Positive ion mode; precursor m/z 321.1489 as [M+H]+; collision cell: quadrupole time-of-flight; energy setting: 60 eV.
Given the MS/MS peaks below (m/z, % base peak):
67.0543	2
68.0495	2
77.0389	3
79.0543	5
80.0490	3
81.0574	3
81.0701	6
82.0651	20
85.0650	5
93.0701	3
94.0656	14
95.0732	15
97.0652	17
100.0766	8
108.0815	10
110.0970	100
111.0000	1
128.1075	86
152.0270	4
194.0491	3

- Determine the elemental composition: C16H21ClN4O
- Best-matching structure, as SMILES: Clc1ccc(-c2nnc(CN3CCCC(O)CC3)n2C)cc1
